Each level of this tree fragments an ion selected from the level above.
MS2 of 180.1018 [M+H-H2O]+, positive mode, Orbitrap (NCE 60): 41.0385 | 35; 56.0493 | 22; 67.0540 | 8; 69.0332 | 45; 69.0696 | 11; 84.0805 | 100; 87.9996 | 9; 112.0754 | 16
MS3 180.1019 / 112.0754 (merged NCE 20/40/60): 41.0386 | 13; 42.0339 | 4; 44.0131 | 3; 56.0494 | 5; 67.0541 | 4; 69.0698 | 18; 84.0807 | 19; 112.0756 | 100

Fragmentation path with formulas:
C10H14NO2+, minus C4H4O gives C6H10NO+
Formula	C10H15NO3
Smiles	O=C(O)C1CCCN(C(=O)C2CC2)C1
